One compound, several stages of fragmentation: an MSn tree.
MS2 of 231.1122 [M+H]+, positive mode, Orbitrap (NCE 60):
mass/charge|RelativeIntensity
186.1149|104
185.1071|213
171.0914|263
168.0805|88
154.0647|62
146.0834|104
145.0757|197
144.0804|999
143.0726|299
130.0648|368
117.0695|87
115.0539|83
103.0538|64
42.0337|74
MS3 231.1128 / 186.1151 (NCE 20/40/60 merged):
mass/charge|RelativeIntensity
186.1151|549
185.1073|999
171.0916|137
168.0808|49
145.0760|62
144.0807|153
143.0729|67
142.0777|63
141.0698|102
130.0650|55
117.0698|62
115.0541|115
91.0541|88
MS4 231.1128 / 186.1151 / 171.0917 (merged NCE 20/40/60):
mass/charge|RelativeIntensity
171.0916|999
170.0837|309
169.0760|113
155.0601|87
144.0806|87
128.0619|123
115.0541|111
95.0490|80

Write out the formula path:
C13H15N2O2+, minus CHO2 gives C12H14N2+, minus CH3 gives C11H11N2+
{"formula": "C13H14N2O2", "smiles": "Cc1cc(C)n(-c2ccc(CC(=O)O)cc2)n1"}
